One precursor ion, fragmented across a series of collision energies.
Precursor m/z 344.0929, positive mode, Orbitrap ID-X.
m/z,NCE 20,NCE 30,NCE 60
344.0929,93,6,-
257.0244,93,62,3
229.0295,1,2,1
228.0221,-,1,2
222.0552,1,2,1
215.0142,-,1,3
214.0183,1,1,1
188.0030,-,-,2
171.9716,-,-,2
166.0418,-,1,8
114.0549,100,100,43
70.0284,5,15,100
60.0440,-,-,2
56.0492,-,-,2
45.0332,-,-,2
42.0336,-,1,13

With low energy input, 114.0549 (C5H8NO2+) is the prominent product ion; with high energy input, 70.0284 (C3H4NO+) is.
Precursor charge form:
[M+H]+
Major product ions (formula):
257.0244 C11H11Cl2N2O+; 114.0549 C5H8NO2+; 70.0284 C3H4NO+; 42.0336 C2H4N+
Give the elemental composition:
C15H19Cl2N3O2
SMILES:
C1CN(C(=O)N2CCOCC2)CCN1c1ccc(Cl)c(Cl)c1
Name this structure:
(4-(3,4-dichlorophenyl)piperazin-1-yl)(morpholino)methanone
